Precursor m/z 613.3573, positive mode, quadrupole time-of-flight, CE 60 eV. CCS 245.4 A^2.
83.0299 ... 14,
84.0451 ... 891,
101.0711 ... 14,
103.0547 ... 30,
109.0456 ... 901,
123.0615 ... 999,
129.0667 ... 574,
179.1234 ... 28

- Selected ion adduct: [2M+H]+
- Top-ranked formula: C17H23FN2O2
- Annotate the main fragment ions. 129.0667 C5H9N2O2+, 84.0451 C4H6NO+
- Calculate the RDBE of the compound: 7
- Identify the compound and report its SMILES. CC(C)(C)CC(NC(=O)C1CCC(=O)N1)c1ccc(F)cc1
- Which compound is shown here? N-[1-(4-fluorophenyl)-3,3-dimethylbutyl]-5-oxopyrrolidine-2-carboxamide
